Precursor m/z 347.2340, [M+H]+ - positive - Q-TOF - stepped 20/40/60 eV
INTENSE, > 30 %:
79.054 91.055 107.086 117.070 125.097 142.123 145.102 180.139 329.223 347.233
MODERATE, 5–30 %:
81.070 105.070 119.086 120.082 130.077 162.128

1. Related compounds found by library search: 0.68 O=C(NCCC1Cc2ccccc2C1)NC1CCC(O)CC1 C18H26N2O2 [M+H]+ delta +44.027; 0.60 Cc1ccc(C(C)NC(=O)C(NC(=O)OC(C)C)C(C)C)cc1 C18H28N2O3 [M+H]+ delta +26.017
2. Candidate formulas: C18H35O4P (-1.7 ppm), C20H30N2O3 (+3.1 ppm), C14H31N6O2P (+6.1 ppm), C25H30O (-8.5 ppm); 19 CHNOPSFCl formulas within 10 ppm
3. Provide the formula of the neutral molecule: C20H30N2O3
4. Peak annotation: 180.139 C11H18NO+; 145.102 C11H13+; 142.123 C8H16NO+
5. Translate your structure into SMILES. CC(O)CC(CNC(=O)NC1CCCC2OCCC12)c1ccccc1
6. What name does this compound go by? 1-(4-hydroxy-2-phenylpentyl)-3-(octahydro-1-benzofuran-4-yl)urea
